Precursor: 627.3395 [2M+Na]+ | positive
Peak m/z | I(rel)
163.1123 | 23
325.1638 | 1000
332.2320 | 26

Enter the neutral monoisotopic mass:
302.1743
Which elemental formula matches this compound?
C16H22N4O2
Can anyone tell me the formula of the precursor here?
C32H44N8NaO4+
Elucidated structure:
COc1ccc(C(NC(=O)Nc2ccn(C)n2)C(C)C)cc1
Instrument:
Bruker timsTOF Pro 2
Collision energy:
stepped 20/40/60 eV
CCS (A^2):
252.1
